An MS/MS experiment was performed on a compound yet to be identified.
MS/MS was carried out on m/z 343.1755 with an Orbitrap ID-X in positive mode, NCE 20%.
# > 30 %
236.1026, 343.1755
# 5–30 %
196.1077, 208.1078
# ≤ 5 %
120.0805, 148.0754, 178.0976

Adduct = [M+H]+
Formula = C18H22N4O3
Groups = amide, benzene ring, morpholine, pyrimidine
Smiles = Cc1cc(=O)n(CC(=O)N(C)c2ccccc2)c(N2CCOCC2)n1
Name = N-METHYL-2-[4-METHYL-2-(MORPHOLIN-4-YL)-6-OXO-1,6-DIHYDROPYRIMIDIN-1-YL]-N-PHENYLACETAMIDE
